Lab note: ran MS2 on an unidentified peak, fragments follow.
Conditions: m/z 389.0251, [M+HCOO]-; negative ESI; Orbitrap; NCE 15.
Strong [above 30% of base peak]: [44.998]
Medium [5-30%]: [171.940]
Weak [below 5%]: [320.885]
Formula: C15H13BrN4O
Groups: nitrile; pyridine; pyrrolidine; aryl bromide
Name: 4-{3-[(3-bromopyridin-4-yl)oxy]pyrrolidin-1-yl}pyridine-2-carbonitrile
Smiles: N#Cc1cc(N2CCC(Oc3ccncc3Br)C2)ccn1
